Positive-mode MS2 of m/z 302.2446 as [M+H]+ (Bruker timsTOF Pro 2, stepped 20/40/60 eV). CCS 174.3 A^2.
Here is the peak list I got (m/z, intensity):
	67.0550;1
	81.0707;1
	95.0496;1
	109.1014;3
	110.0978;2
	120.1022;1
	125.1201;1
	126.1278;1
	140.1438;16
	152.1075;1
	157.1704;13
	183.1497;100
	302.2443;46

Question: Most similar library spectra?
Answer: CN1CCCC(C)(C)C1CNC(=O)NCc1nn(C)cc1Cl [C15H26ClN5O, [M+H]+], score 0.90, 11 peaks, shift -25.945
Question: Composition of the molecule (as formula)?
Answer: C15H31N3O3
Question: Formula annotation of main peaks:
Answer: 183.1497 C10H19N2O+; 157.1704 C9H21N2+; 140.1438 C9H18N+; 109.1014 C8H13+
Question: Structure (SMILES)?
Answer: COCCC(CO)NC(=O)NCC1N(C)CCCC1(C)C
